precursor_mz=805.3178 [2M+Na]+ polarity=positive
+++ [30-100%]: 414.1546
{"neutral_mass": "391.1644", "formula": "C21H21N5O3", "instrument": "Bruker timsTOF Pro 2", "collision_energy": "40 eV", "ccs": "282.6"}
